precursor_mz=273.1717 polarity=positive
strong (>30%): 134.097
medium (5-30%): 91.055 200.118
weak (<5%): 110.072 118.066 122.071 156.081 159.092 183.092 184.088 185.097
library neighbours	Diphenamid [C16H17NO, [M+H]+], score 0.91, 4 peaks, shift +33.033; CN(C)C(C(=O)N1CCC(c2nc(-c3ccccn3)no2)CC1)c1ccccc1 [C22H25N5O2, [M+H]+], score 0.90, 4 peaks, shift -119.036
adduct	[M+H]+
formula	C15H20N4O
fragments	200.118 C12H14N3+, 134.097 C9H12N+, 118.066 C8H8N+, 91.055 C7H7+
diagnostic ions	91.055 = benzyl/tropylium
smiles	Cc1cc(NC(=O)C(c2ccccc2)N(C)C)n(C)n1
instrument	Bruker timsTOF Pro 2
collision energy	40 eV
ccs	162.2
